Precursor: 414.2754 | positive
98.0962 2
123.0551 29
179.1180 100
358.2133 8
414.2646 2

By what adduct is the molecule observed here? [M+H]+. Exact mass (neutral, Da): 413.2678. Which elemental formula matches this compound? C24H35N3O3. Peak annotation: 358.2133 C20H28N3O3+, 179.1180 C10H15N2O+, 123.0551 C6H7N2O+. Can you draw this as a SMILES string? CCOc1ccc(C2(CNC(=O)c3c(C)nn(C(C)(C)C)c3C)CCOCC2)cc1. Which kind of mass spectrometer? Orbitrap ID-X. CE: NCE 20%.
